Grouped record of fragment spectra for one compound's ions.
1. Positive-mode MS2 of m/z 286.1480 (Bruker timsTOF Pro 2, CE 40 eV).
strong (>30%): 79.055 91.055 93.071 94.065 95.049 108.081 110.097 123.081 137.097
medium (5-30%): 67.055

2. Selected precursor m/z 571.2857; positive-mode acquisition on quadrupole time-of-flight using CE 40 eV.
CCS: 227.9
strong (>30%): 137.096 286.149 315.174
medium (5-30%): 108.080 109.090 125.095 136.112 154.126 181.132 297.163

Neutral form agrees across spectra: 285.1407 from 286.1480 as [M+H]+; 285.1392 from 571.2857 as [2M+H]+.
FORMULA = C14H23NO3S
FRAGMENTS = from the [2M+H]+ precursor, 137.096 C9H13O+, 136.112 C9H14N+, 125.095 C8H13O+, 108.080 C7H10N+
SMILES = O=S(=O)(CC1CCC1)N1CC2(CCCO2)C1C1CC1
